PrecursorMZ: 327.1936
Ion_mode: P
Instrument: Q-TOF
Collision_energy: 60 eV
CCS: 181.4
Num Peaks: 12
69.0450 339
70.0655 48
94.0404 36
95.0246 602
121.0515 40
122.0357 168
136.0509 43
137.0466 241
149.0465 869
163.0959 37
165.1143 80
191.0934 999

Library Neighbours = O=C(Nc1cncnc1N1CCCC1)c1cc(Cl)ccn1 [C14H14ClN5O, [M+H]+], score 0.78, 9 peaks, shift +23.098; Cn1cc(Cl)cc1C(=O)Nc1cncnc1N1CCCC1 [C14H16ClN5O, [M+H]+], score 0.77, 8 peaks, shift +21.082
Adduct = [M+H]+
Candidate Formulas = C17H22N6O (+2.5 ppm), C16H27ClN4O (-3.1 ppm), C9H26N8O3S (+4.5 ppm), C12H28FN4O3P (-6.1 ppm), C16H26N2O5 (+6.6 ppm); 33 CHNOPSFCl formulas within 10 ppm
Formula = C17H22N6O
Fragments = 191.0934 C9H11N4O+, 149.0465 C6H5N4O+, 95.0246 C4H3N2O+
Smiles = O=C(Nc1cncnc1N1CCCC1)c1ccn(C2CCCC2)n1
Name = 1-cyclopentyl-N-[4-(pyrrolidin-1-yl)pyrimidin-5-yl]-1H-pyrazole-3-carboxamide
